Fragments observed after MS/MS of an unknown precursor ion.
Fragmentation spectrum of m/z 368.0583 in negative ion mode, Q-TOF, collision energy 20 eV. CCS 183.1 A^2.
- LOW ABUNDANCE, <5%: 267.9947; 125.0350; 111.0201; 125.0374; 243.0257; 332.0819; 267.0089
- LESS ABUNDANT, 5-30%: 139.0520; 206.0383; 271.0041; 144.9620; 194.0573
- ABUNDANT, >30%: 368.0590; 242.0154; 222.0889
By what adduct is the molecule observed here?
[M-H]-
Neutral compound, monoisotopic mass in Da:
369.0647
Looking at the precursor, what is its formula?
C16H16Cl2N3O3-
Which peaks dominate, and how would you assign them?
271.0041 C11H9Cl2N2O2-; 242.0154 C11H10Cl2NO-; 222.0889 C10H12N3O3-; 206.0383 C11H9ClNO-; 139.0520 C6H7N2O2-
Suggest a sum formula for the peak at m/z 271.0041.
C11H9Cl2N2O2-
Interpret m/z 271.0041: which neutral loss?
C5H7NO
What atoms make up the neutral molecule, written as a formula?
C16H17Cl2N3O3
Note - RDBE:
9
Functional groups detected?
amide; lactam; benzene ring; pyrrolidine; aryl chloride
Top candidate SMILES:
C1(=O)CC(NC(=O)C2CCCN2C(=O)c2cc(Cl)cc(Cl)c2)CN1
